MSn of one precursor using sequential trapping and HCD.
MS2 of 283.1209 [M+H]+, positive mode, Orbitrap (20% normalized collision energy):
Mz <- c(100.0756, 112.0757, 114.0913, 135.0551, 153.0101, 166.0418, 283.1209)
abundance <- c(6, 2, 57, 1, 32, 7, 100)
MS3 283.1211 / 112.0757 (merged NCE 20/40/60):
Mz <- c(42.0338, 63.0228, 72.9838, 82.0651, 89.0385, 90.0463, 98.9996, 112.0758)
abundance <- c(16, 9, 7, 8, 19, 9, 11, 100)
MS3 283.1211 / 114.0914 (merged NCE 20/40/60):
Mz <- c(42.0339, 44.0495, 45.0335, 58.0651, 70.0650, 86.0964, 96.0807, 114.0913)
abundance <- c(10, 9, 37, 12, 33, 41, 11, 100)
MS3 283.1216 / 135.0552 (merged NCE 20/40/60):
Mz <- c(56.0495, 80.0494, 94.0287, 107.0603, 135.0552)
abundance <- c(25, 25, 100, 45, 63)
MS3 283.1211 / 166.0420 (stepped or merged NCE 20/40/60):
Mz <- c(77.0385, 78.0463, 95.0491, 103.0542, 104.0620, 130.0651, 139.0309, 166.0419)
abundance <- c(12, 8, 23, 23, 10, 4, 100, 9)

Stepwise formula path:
C14H20ClN2O2+, minus C8H10ClNO gives C6H10NO+
C14H20ClN2O2+, minus C8H8ClNO gives C6H12NO+
C14H20ClN2O2+, minus C5H11NO2 gives C9H9ClN+
formula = C14H19ClN2O2
name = 3-chloro-4-methyl-N-[(4-methylmorpholin-2-yl)methyl]benzamide
smiles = Cc1ccc(C(=O)NCC2CN(C)CCO2)cc1Cl
